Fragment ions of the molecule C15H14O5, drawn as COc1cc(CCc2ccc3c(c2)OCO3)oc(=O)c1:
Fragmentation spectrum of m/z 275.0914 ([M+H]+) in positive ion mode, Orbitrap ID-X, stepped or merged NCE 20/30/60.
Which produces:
(77.038 4)
(79.054 10)
(95.049 7)
(105.033 6)
(135.044 100)
(275.092 20)
